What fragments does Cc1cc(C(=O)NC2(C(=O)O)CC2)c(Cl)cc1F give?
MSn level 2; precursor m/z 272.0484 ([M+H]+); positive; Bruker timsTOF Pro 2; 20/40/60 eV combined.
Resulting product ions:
171.0015 100 C8H5ClFO+
143.0066 36 C7H5ClF+
107.0299 18 C7H4F+
108.0371 12 C7H5F+
116.9914 5
226.0424 5 C11H10ClFNO+
CCS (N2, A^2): 152.9
